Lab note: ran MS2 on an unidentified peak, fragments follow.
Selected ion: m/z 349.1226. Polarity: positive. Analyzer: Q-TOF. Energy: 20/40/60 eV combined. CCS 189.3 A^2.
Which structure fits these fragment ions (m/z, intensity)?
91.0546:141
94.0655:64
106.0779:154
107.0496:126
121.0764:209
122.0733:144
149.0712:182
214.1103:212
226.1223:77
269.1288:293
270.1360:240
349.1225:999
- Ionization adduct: [M+H]+
- Exact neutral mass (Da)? 348.1144
- What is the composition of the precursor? C17H21N2O4S+
- From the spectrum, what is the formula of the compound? C17H20N2O4S
- What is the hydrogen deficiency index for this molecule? 9
- Key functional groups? amide, benzene ring, pyridine
- Resolved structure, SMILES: Cc1ccc(Oc2ccc(NC(=O)C(C)S(C)(=O)=O)cn2)cc1C
